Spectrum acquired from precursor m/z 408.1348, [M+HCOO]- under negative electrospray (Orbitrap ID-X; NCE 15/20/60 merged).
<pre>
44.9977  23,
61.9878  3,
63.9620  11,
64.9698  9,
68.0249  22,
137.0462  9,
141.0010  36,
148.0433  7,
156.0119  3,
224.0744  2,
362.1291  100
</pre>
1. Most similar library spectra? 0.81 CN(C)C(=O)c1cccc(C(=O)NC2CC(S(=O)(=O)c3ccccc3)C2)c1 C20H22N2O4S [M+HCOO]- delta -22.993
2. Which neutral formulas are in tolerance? C16H21N5O3S (+0.2 ppm), C19H17F4N3 (+2.0 ppm), C10H22N9O2PS (+3.1 ppm); 45 CHNOPSFCl formulas within 5 ppm
3. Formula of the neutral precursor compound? C16H21N5O3S
4. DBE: 9
5. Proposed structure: O=C(NCCn1cncn1)c1ccccc1S(=O)(=O)N1CCCCC1
